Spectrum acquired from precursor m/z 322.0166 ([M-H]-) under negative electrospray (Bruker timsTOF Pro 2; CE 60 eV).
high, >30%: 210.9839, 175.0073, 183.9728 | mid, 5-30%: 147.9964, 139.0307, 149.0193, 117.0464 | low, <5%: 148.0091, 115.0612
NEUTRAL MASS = 323.0228
FORMULA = C14H11Cl2N3O2
RDBE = 10
SMILES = O=C1CC(C(=O)Nc2ccc3c(Cl)ccc(Cl)c3n2)CN1
